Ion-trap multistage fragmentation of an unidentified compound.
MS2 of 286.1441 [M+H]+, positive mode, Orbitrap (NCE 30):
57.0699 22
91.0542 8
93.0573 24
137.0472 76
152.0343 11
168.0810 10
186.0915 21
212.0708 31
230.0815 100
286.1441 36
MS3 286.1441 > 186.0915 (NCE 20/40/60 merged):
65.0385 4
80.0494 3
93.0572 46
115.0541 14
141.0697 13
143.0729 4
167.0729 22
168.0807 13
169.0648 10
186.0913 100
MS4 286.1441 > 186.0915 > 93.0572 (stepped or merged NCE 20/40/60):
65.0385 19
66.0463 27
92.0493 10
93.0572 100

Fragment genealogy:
C17H20NO3+ -(C5H8O2)-> C12H12NO+ -(C6H5O)-> C6H7N+
Which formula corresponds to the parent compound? C17H19NO3. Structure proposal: O=C(O)c1ccc(Oc2ccccc2)c(NCCCC)c1.
